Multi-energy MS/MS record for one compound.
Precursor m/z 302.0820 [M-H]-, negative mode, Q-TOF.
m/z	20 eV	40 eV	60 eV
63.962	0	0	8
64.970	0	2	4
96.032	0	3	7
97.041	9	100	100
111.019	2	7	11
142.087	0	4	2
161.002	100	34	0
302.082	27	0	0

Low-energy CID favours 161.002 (C4H5N2O3S-), whereas high-energy CID favours 97.041 (C4H5N2O-).
Fragments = 161.002 C4H5N2O3S-, 97.041 C4H5N2O-
Formula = C11H17N3O5S
Smiles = Cc1onc(N)c1S(=O)(=O)N1C(C(=O)O)CCC1(C)C
